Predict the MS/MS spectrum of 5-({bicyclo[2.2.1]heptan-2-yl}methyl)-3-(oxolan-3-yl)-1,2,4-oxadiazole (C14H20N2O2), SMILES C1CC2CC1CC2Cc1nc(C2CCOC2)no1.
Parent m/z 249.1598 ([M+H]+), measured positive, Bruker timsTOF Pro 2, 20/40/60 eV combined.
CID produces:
mz=249.161 int=100;
mz=154.123 int=7;
mz=137.097 int=5;
mz=113.071 int=66;
mz=109.102 int=28;
mz=96.045 int=22;
mz=95.086 int=41;
mz=93.070 int=4;
mz=83.061 int=20;
mz=81.070 int=5;
mz=68.050 int=4;
mz=67.055 int=24
Ion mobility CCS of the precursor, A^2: 158.6
